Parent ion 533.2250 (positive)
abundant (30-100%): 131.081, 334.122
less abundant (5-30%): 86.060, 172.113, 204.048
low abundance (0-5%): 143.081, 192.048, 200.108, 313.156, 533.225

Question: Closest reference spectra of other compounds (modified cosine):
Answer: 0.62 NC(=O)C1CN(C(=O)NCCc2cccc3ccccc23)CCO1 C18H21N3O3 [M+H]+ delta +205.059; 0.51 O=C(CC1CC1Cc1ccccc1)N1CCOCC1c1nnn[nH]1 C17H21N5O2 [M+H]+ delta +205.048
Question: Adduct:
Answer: [M+H]+
Question: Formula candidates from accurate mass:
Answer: C18H35ClF6N6OS (-1.6 ppm), C20H33ClN8O7 (+3.1 ppm), C26H33FN4O5S (+4.0 ppm); 207 CHNOPSFCl formulas within 5 ppm
Question: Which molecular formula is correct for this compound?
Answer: C26H33FN4O5S
Question: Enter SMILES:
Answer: Cc1ncsc1-c1ccc(CNC(=O)C2CC(O)CN2C(=O)C(NC(=O)C2(F)CC2)C(C)(C)C)c(O)c1
Question: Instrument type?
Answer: Orbitrap ID-X
Question: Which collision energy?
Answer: 20% (normalized)
